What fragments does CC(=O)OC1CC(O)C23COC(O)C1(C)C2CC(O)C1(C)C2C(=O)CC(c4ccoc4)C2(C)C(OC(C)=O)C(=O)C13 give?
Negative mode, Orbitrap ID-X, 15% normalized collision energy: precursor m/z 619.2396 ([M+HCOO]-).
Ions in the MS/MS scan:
# Abundant
513.213
# Less abundant
59.013	573.234
